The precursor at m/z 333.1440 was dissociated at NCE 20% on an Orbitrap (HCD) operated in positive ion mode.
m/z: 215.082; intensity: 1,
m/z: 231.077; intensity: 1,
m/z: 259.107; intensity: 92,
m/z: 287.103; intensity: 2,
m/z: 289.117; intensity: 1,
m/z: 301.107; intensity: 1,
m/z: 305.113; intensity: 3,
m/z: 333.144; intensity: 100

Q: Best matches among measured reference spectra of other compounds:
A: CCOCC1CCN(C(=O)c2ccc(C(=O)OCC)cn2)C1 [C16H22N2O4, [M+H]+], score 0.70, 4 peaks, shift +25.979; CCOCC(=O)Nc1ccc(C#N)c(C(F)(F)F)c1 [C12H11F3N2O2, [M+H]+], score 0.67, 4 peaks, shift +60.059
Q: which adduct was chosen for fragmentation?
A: [M+H]+
Q: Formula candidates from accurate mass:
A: C12H21ClN6O3 (+1.1 ppm), C17H20N2O5 (-1.5 ppm), C17H26ClFOS (-2.9 ppm); 28 CHNOPSFCl formulas within 5 ppm
Q: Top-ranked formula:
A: C17H20N2O5
Q: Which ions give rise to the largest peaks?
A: 259.107 C14H15N2O3+
Q: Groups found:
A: ester, nitrile, pyridine
Q: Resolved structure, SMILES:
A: CCOC(=O)C(CC)c1cc2n(c(=O)c1C#N)CCC21OCCO1
